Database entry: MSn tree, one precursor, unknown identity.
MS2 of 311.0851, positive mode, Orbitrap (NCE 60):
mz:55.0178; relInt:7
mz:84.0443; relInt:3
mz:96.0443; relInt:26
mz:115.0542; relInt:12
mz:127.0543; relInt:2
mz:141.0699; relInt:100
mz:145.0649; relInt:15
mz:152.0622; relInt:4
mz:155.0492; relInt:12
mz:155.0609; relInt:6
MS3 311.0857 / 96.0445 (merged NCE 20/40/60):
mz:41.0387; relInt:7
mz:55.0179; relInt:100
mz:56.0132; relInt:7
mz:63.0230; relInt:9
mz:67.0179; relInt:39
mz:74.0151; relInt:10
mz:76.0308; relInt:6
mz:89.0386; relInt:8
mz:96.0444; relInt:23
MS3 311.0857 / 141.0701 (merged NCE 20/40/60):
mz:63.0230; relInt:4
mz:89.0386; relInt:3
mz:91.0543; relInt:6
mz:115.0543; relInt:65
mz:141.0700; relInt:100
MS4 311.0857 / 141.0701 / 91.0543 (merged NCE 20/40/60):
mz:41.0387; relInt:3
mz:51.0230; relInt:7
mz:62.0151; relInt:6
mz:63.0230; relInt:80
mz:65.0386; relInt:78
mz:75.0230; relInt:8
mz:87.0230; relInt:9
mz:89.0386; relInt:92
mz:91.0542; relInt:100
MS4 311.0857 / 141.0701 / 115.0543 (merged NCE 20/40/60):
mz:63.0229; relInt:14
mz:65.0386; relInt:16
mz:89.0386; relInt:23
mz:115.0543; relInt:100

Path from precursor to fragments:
C17H15N2O2S+, minus C6H6N2O2S gives C11H9+, minus C4H2 gives C7H7+
C17H15N2O2S+, minus C6H6N2O2S gives C11H9+, minus C2H2 gives C9H7+
{"adduct": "[M+H]+", "formula": "C17H14N2O2S", "smiles": "Cc1cc(=O)nc(SCC(=O)c2cccc3ccccc23)[nH]1"}
